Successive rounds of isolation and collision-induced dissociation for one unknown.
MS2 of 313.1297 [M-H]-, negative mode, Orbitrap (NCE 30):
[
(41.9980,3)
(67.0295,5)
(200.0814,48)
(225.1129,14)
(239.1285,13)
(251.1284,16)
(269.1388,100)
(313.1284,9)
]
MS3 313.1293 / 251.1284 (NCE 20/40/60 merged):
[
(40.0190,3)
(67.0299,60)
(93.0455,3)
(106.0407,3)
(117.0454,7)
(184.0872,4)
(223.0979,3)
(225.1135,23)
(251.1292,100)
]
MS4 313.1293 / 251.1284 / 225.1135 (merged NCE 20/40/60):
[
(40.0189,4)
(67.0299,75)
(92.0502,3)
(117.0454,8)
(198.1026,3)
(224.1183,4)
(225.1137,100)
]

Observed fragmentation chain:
C16H17N4O3-, minus CH2O3 gives C15H15N4-, minus C2H2 gives C13H13N4-
formula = C16H18N4O3
name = 2-((6-Methyl-2-morpholin-4-ylpyrimidin-4-yl)amino)benzoic acid
smiles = Cc1cc(Nc2ccccc2C(=O)O)nc(N2CCOCC2)n1
